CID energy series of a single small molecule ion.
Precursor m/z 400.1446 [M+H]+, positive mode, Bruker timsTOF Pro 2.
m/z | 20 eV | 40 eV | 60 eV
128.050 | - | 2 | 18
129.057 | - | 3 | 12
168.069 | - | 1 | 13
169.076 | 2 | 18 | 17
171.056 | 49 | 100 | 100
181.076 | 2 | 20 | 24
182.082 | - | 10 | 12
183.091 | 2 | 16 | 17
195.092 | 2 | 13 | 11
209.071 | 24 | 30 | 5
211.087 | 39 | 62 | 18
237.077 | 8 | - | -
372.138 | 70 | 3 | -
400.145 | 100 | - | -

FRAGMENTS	129.057 C9H7N+; 128.050 C9H6N+
FORMULA	C19H21N5O3S
SMILES	Cc1c(C(=O)N2CCS(=O)(=O)CC(C)C2)nnn1-c1ccc2ncccc2c1
